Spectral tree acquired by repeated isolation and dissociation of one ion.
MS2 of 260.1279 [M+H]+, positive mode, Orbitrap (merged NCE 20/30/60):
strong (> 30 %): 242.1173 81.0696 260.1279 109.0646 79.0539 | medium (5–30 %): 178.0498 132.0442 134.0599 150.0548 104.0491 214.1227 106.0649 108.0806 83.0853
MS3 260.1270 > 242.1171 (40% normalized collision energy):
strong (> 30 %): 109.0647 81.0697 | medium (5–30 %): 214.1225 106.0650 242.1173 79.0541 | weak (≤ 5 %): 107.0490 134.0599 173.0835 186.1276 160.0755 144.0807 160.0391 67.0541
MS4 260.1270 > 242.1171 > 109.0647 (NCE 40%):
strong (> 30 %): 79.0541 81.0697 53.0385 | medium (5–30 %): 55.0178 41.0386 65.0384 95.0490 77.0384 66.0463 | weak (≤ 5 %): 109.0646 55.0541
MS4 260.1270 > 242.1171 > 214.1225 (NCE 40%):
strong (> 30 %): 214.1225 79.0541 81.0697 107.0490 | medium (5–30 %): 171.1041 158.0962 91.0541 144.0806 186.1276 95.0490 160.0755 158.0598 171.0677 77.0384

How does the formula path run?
C15H18NO3+ -(H2O)-> C15H16NO2+ -(C8H7NO)-> C7H9O+
C15H18NO3+ -(H2O)-> C15H16NO2+ -(CO)-> C14H16NO+
- Formula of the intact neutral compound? C15H17NO3
- Structure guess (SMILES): Cc1ccc(NC(=O)C2C3CCCC32)cc1C(=O)O
